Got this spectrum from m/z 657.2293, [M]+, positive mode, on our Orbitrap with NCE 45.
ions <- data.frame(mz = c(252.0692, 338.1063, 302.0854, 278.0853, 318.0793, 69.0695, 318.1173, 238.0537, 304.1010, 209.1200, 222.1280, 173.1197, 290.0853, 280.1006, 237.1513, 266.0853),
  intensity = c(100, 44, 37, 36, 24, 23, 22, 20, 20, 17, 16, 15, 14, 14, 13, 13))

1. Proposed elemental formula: C33H41N2O8S2+
2. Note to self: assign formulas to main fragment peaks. 338.1063 C16H20NO5S+, 318.0793 C16H16NO4S+, 302.0854 C16H16NO3S+, 278.0853 C14H16NO3S+, 252.0692 C12H14NO3S+
3. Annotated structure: C(CCCCC(=O)O)[N+]1=C(C=CC=CC=C2N(CC)c3ccc(S(=O)(=O)O)cc3C2(C)C)C(C)(C)c2cc(S(=O)(=O)O)ccc21
